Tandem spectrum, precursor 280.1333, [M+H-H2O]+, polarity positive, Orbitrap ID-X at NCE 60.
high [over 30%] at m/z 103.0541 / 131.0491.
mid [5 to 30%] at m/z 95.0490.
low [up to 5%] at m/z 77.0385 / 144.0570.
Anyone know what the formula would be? C18H19NO3. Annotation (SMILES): COc1ccc(C(O)CNC(=O)C=Cc2ccccc2)cc1. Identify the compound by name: (-)-aegeline. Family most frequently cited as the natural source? Rutaceae.
